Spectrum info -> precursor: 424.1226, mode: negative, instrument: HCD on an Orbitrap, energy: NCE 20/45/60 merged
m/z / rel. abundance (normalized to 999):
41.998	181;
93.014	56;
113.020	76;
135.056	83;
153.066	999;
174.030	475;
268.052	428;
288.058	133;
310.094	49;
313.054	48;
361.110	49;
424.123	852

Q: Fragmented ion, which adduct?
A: [M-H]-
Q: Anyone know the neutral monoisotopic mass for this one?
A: 425.1299
Q: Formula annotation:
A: C21H17F2N5O3
Q: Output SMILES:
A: CC(C)c1cc(=O)nc(-n2nc(-c3ccco3)cc2NC(=O)c2ccc(F)cc2F)[nH]1
